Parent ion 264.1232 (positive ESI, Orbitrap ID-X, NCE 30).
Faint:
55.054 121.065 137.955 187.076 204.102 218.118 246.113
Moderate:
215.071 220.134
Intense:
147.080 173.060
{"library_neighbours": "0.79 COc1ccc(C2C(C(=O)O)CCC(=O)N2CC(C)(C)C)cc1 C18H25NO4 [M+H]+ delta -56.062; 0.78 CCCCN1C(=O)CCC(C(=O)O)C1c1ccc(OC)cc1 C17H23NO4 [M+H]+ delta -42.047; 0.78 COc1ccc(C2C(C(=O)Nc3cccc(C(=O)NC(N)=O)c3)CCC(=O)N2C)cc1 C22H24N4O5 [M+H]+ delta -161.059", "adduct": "[M+H]+", "candidate_formulas": "C14H17NO4 (+0.6 ppm), C7H17N7O2S (-2.0 ppm), C7H14F5N5 (-3.9 ppm), C15H13N5 (-4.5 ppm); 8 CHNOPSFCl formulas within 5 ppm", "formula": "C14H17NO4", "fragments": "220.134 C13H18NO2+; 215.071 C13H11O3+; 173.060 C11H9O2+; 147.080 C10H11O+; 121.065 C8H9O+", "smiles": "COc1ccc(C2C(C(=O)O)CCC(=O)N2C)cc1", "name": "2-(4-methoxyphenyl)-1-methyl-6-oxopiperidine-3-carboxylic acid"}
